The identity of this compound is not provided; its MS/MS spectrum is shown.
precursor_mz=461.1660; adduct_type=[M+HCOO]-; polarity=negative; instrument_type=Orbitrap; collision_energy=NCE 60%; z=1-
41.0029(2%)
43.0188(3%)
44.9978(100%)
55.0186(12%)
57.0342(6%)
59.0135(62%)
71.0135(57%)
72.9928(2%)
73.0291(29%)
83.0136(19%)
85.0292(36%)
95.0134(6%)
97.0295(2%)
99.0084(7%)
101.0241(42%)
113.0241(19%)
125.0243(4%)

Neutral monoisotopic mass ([M+HCOO]-): 461.1660 - 44.9982 = 416.1678 Da
Exam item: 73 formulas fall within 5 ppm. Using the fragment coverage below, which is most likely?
C25H30Cl2O +1.0 ppm, 100%
C19H28O10 -1.1 ppm, 100%
C16H20N10O4 +2.2 ppm, 100%
Candidate C19H28O10 preferred (-1.1 ppm, RDBE 6); candidates such as C25H30Cl2O achieve the same coverage only with more heteroatom kinds.
Fragment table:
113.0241 C5H5O3-, loss of C15H24O9; hexuronic-acid or hexose ring fragment
101.0241 C4H5O3-, loss of C16H24O9
85.0292 C4H5O2-, loss of C16H24O10
73.0291 C3H5O2-, loss of C17H24O10
71.0135 C3H3O2-, loss of C17H26O10
59.0135 C2H3O2-, loss of C18H26O10; acetate or sugar cross-ring ion
44.9978 CHO2-, loss of C19H28O10
Matched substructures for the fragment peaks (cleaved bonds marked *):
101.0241 *OC(C)C(O)C(*)O
85.0292 *C(C)C(O)C(*)O
73.0291 *OC(C)C(*)O
71.0135 *OC(C)C(*)O
Class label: Organic oxygen compounds > Organooxygen compounds > Carbohydrates and carbohydrate conjugates
Spectrum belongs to hydrangeifolin I (C19H28O10); structure given as CC1OC(OCC2OC(OCc3ccccc3)C(O)C(O)C2O)C(O)C(O)C1O.
Note: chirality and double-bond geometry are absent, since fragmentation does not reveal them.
